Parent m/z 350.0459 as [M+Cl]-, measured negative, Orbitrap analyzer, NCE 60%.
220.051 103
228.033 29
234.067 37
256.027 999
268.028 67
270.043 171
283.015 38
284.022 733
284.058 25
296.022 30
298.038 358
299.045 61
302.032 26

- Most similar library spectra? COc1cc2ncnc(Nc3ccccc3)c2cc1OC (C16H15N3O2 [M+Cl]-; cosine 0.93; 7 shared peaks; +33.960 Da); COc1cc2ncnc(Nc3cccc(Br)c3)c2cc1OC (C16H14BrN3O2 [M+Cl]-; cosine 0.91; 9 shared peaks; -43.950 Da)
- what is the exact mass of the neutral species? 315.0775
- Formulas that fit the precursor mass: C16H14ClN3O2 (-3.0 ppm), C17H17NOS2 (+4.3 ppm), C11H11F2N5O4 (-4.5 ppm); 29 CHNOPSFCl formulas within 5 ppm
- what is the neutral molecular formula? C16H14ClN3O2
- Notes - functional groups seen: methoxy, aniline nitrogen, benzene ring, pyrimidine, aryl chloride
- Annotated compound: Tyrphostin
- In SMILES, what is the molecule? COc1cc2ncnc(Nc3cccc(Cl)c3)c2cc1OC
